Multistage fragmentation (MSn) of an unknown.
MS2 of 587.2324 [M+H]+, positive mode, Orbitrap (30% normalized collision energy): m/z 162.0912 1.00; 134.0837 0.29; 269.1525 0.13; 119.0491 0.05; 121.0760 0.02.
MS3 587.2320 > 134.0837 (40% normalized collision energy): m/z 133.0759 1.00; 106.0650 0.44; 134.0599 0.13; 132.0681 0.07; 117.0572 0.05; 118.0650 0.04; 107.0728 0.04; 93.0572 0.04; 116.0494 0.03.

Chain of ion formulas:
C32H35N4O5S+ -(C24H25N2O5S)-> C8H10N2+
1. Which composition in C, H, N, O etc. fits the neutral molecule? C32H34N4O5S
2. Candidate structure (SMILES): COc1ccc(-c2cccc(C(=O)N(C)C)c2)cc1S(=O)(=O)Nc1cccc(NCCNC(=O)c2cccc(C)c2)c1
3. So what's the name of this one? Orexin 2 Receptor Agonist
